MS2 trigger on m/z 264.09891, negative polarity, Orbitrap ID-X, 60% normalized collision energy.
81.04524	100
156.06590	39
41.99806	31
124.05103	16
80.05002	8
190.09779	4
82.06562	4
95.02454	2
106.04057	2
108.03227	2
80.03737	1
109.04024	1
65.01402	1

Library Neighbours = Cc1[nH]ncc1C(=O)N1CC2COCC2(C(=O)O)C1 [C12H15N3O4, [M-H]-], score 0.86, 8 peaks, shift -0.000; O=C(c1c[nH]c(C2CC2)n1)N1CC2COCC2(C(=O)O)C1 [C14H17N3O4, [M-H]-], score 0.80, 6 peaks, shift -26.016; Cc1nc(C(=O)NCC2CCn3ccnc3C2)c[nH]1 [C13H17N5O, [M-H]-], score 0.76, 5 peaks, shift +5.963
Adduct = [M-H]-
Candidate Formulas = C12H15N3O4 (-0.3 ppm), C10H17F2N3OS (+0.6 ppm), C9H16FN3O5 (-4.6 ppm), C7H15F4N3O3 (+4.6 ppm); 7 CHNOPSFCl formulas within 5 ppm
Formula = C12H15N3O4
Groups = carboxylic acid, amide, pyrrolidine, imidazole
Smiles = Cc1nc(C(=O)N2CC3COCC3(C(=O)O)C2)c[nH]1
